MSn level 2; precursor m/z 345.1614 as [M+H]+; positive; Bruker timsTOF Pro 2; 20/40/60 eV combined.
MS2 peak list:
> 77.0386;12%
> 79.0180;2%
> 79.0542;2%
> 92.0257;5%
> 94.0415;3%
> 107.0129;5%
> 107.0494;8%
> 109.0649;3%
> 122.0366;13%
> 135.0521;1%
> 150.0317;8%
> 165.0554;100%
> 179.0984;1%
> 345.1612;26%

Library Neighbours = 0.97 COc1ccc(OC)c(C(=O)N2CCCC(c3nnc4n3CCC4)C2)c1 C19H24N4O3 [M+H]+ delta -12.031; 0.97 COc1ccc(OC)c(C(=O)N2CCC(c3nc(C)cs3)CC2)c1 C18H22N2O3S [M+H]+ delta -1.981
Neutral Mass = 344.1536
Formula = C19H21FN2O3
Diagnostic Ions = 77.0386 = phenyl
Groups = amide, methoxy, aniline nitrogen, benzene ring, pyrrolidine, aryl fluoride
Smiles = COc1ccc(OC)c(C(=O)Nc2c(F)cccc2N2CCCC2)c1
